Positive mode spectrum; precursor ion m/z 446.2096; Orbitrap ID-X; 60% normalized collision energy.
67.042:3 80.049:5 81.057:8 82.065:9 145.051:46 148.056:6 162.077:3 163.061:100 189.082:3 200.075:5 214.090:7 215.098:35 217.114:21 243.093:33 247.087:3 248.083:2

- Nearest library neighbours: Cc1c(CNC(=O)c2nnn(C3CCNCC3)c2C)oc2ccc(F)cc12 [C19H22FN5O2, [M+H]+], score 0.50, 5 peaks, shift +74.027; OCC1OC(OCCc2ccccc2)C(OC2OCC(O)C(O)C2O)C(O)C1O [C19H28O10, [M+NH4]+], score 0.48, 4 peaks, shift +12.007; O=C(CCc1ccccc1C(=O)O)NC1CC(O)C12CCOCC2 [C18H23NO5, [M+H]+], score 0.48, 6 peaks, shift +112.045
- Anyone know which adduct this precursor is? [M+H]+
- Candidate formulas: C24H24FN7O (-0.7 ppm), C17H36ClN3O6S (+2.2 ppm), C23H37ClFNS2 (-3.8 ppm), C19H32F4NO4P (+4.1 ppm); 71 CHNOPSFCl formulas within 5 ppm
- What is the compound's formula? C24H24FN7O
- Compound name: Selonsertib
- Annotation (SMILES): CC(C)n1cnnc1-c1cccc(NC(=O)c2cc(-n3cnc(C4CC4)c3)c(C)cc2F)n1
